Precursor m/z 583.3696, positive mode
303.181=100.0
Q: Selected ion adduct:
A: [2M+Na]+
Q: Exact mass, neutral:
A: 280.1899
Q: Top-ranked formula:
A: C14H24N4O2
Q: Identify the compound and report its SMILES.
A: CCn1ncc(C(=O)N(CCO)CC2CCCCC2)n1
Q: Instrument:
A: Bruker timsTOF Pro 2
Q: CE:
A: 60 eV
Q: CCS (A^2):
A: 249.3
